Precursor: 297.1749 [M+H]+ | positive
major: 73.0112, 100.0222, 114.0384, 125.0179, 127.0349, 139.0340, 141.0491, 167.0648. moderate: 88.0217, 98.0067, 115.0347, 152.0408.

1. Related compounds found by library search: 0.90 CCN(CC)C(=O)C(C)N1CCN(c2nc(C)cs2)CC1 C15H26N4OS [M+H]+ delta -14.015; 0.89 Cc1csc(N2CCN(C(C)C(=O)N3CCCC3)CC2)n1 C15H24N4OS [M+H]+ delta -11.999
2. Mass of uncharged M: 296.1671
3. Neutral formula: C14H24N4OS
4. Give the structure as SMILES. CCCCC(C(N)=O)N1CCN(c2nc(C)cs2)CC1
5. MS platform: Bruker timsTOF Pro 2
6. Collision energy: 60 eV
7. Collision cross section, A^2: 172.1
